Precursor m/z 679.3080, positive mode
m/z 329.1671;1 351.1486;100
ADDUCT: [2M+Na]+
FORMULA: C19H21FN2O2
INSTRUMENT: Bruker timsTOF Pro 2
COLLISION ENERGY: 60 eV
CCS: 252.9
